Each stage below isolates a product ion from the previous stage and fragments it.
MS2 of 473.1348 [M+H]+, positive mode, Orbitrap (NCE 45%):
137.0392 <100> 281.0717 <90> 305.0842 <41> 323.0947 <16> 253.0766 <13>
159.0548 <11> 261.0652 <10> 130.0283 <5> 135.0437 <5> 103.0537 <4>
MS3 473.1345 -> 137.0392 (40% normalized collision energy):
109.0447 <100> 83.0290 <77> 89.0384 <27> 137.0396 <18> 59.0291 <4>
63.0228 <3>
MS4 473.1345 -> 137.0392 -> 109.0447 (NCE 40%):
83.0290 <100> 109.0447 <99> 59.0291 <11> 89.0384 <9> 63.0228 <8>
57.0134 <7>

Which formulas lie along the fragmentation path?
C22H17F4N6O2+ -(C14H11F3N6O)-> C8H6FO+ -(CO)-> C7H6F+
Which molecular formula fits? C22H16F4N6O2
Structure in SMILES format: O=C(c1cc(Cc2n[nH]c(=O)c3ccccc23)ccc1F)N1CCn2nc(C(F)(F)F)nc2C1
State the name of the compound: Fluzoparib
